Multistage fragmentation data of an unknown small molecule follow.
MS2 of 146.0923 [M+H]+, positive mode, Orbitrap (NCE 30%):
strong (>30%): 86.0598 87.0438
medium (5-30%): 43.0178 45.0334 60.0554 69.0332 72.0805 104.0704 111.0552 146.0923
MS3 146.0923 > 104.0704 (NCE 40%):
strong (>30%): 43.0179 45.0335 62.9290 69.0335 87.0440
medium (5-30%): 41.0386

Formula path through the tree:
C5H12N3O2+ -(CH2N2)-> C4H10NO2+
Q: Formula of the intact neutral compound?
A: C5H11N3O2
Q: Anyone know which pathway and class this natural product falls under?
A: Amino acids and Peptides / Small peptides / Aminoacids
Q: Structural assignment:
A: NC(N)=NCCCC(=O)O
Q: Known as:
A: 4-Guanidinobutyric acid
Q: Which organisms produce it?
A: Arctium lappa
